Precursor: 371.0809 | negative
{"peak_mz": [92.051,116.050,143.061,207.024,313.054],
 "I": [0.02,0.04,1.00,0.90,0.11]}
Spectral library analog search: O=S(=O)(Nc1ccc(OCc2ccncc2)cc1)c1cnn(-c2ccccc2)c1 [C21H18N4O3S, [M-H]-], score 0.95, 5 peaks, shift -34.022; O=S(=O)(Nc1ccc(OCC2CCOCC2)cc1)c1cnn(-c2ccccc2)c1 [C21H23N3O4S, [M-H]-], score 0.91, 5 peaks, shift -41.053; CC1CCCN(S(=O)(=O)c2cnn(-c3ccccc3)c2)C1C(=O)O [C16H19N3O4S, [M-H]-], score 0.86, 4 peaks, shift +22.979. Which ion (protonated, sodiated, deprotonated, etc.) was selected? [M-H]-. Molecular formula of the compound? C17H16N4O4S. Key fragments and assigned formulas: 207.024 C9H7N2O2S-, 143.061 C9H7N2-. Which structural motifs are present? amide; aniline nitrogen; sulfonamide; benzene ring; pyrazole. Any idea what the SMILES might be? NC(=O)COc1ccc(NS(=O)(=O)c2cnn(-c3ccccc3)c2)cc1. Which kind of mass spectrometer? Bruker timsTOF Pro 2. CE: 40 eV. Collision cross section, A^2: 191.8.
